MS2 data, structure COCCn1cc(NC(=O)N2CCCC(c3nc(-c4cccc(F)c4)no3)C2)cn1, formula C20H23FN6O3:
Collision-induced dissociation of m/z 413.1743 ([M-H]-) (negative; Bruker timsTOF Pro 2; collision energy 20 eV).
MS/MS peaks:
96.0460 3
140.0829 3
166.0614 3
183.0884 10
202.0551 4
209.1043 8
217.0783 100
246.1050 11
272.0840 4
413.1743 28
CCS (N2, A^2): 212.3
